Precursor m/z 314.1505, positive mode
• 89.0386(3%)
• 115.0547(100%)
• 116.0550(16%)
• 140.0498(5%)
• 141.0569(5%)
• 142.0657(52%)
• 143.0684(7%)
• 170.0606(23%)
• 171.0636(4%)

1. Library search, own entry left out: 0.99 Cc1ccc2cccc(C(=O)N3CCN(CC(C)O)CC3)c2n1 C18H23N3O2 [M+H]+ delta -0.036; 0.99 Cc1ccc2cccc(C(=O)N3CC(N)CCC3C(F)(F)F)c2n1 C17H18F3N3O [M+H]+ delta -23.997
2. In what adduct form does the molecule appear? [M+H]+
3. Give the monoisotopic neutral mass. 313.1426
4. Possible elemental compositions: C17H19N3O3 (+1.9 ppm), C15H21F2N3S (+2.5 ppm), C12H25F2N3S2 (-8.2 ppm); 35 CHNOPSFCl formulas within 10 ppm
5. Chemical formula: C17H19N3O3
6. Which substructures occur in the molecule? amide, methoxy, benzene ring, pyridine, pyrrolidine
7. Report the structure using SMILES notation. N1(C(=O)c2cccc3ccc(C)nc23)CC(OC)CC1C(N)=O
8. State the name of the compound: (2S,4S)-4-methoxy-1-(2-methylquinoline-8-carbonyl)pyrrolidine-2-carboxamide
9. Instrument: Bruker timsTOF Pro 2
10. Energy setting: 60 eV
11. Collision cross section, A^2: 165.5
